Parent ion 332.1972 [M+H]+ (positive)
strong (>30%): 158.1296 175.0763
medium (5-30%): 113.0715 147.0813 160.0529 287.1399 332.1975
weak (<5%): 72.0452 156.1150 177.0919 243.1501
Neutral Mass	331.1896
Formula	C18H25N3O3
Smiles	COc1ccc(C2CC2C(=O)N2CCN(C(=O)N(C)C)CC2)cc1
Name	rac-4-[(1R,2R)-2-(4-methoxyphenyl)cyclopropanecarbonyl]-N,N-dimethylpiperazine-1-carboxamide
Instrument	Bruker timsTOF Pro 2
Collision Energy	20 eV
Ccs	176.0
